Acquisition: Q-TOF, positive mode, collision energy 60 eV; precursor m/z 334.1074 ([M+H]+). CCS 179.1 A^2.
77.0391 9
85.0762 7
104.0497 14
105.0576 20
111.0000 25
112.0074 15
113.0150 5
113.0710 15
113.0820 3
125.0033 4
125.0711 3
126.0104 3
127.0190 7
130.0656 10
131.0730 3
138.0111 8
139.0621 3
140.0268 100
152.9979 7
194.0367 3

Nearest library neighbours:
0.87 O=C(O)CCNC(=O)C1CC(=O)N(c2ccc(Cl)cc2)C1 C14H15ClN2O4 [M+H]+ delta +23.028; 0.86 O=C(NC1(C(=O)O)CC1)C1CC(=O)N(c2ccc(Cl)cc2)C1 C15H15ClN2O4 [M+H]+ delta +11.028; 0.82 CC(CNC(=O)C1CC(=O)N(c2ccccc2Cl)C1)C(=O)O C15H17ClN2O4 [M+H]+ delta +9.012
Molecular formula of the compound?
C15H16ClN5O2
Main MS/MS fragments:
140.0268 C7H7ClN+, 138.0111 C7H5ClN+, 130.0656 C9H8N+, 112.0074 C6H5Cl+, 111.0000 C6H4Cl+, 105.0576 C7H7N+, 104.0497 C7H6N+, 77.0391 C6H5+
Groups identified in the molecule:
amide, lactam, benzene ring, aryl chloride
Identify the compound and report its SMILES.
O=C(Nc1nnn(C)c1C)C1CC(=O)N(c2ccc(Cl)cc2)C1
Compound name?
1-(4-chlorophenyl)-N-(1,5-dimethyl-1H-1,2,3-triazol-4-yl)-5-oxopyrrolidine-3-carboxamide
